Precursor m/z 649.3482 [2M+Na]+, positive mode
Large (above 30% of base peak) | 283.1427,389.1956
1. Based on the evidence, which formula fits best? C18H23N3O2
2. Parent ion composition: C36H46N6NaO4+
3. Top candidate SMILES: n1cccc(CNCc2cccc3c2OCCCO3)c1N(C)C
4. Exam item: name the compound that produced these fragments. 3-({[(3,4-dihydro-2H-1,5-benzodioxepin-6-yl)methyl]amino}methyl)-N,N-dimethylpyridin-2-amine
5. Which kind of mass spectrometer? Bruker timsTOF Pro 2
6. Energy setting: stepped 20/40/60 eV
7. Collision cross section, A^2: 261.6
